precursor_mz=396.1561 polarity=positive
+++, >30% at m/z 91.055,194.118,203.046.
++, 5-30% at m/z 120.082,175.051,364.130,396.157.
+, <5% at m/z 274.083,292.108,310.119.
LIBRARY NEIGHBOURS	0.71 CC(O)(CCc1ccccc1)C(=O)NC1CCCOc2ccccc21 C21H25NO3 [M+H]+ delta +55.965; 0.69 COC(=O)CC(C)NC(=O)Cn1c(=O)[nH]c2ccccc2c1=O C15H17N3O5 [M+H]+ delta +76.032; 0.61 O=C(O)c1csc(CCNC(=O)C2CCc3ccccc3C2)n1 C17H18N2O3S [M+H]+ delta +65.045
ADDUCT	[M+H]+
FORMULA	C21H21N3O5
FRAGMENTS	364.130 C20H18N3O4+, 310.119 C17H16N3O3+, 292.108 C17H14N3O2+, 203.046 C10H7N2O3+, 194.118 C11H16NO2+, 175.051 C9H7N2O2+, 120.082 C8H10N+, 91.055 C7H7+
RDBE	13
SMILES	c1cccc2[nH]c(=O)n(CC(=O)N(CCC(=O)OC)Cc3ccccc3)c(=O)c12
NAME	methyl 3-[N-benzyl-2-(2,4-dioxo-1,2,3,4-tetrahydroquinazolin-3-yl)acetamido]propanoate
INSTRUMENT	Bruker timsTOF Pro 2
COLLISION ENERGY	20 eV
CCS	188.8
